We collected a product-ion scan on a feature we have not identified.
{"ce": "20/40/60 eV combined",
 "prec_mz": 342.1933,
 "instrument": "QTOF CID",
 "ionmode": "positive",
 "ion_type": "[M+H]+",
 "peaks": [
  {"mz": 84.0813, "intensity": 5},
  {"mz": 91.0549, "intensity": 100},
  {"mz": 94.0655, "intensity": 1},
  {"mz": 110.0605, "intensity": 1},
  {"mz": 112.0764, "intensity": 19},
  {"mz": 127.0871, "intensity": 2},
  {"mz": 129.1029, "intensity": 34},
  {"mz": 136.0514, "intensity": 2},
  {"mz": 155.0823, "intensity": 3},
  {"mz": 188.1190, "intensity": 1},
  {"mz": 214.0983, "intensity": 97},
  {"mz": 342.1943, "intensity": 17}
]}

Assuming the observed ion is [M+H]+, M is 342.1933 - 1.0073 = 341.1860 Da.
Formula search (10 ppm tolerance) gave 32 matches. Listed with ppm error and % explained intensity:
C15H24FN5O3 -0.9 ppm, 100%
C10H25ClFN9O +1.6 ppm, 98%
C16H28N3O3P -2.4 ppm, 100%
C18H23N5O2 +2.5 ppm, 100%
Fragment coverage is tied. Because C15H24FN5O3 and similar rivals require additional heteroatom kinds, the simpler C18H23N5O2 is chosen (+2.5 ppm; RDBE 10).
Observed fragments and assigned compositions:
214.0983 C12H12N3O+, loss of C6H12N2O
129.1029 C6H13N2O+, loss of C12H11N3O
112.0764 C6H10NO+, loss of C12H14N4O
91.0549 C7H7+, loss of C11H17N5O2; benzyl/tropylium
84.0813 C5H10N+, loss of C13H14N4O2; tetrahydropyridinium (piperidine type)
Annotation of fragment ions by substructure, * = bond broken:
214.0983 *C(=O)Nc1cc(C)nn1Cc1ccccc1
129.1029 *N1CCC(C(N)=O)CC1
91.0549 *Cc1ccccc1
84.0813 *C1CCN(*)CC1
The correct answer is N1-(1-benzyl-3-methyl-1H-pyrazol-5-yl)piperidine-1,4-dicarboxamide, C18H23N5O2, SMILES Cc1cc(NC(=O)N2CCC(C(N)=O)CC2)n(Cc2ccccc2)n1.
